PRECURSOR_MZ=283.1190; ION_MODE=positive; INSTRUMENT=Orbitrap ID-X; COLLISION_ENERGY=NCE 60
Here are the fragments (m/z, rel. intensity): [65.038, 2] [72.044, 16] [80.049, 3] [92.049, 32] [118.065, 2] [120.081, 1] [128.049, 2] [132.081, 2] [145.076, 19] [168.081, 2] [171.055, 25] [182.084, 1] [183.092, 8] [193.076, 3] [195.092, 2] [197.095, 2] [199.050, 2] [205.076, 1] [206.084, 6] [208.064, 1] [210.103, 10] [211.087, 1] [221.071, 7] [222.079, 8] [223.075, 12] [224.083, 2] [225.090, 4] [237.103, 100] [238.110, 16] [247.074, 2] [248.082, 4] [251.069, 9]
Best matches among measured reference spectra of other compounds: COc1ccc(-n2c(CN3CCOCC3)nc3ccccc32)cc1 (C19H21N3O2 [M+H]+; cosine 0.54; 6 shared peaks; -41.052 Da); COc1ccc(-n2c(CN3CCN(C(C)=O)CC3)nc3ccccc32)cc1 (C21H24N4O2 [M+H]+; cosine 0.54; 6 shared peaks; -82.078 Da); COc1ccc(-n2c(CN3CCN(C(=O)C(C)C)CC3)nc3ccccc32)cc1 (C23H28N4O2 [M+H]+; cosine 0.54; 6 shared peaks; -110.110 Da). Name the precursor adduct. [M+H]+. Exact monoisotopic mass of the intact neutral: 282.1117. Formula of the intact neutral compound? C15H14N4O2. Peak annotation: 251.069 C14H9N3O2+, 222.079 C14H10N2O+, 221.071 C14H9N2O+, 210.103 C13H12N3+, 183.092 C12H11N2+, 171.055 C10H7N2O+, 145.076 C9H9N2+, 92.049 C6H6N+.
